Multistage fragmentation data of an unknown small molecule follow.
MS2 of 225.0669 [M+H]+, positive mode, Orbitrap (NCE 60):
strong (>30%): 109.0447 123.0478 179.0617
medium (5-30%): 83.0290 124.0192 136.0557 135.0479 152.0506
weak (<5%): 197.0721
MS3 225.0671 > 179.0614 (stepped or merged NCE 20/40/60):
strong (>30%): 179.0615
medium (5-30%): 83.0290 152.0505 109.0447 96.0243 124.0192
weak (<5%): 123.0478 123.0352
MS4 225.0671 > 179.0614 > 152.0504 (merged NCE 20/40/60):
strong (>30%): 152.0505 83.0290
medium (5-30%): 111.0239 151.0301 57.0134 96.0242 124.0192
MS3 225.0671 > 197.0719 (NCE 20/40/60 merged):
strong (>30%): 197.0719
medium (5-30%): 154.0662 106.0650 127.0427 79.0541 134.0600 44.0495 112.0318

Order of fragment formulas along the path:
C10H10FN2O3+ -(CH2O2)-> C9H8FN2O+ -(CHN)-> C8H7FNO+
C10H10FN2O3+ -(CO)-> C9H10FN2O2+
Formula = C10H9FN2O3
Smiles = O=C(O)c1cc(N2CCNC2=O)ccc1F
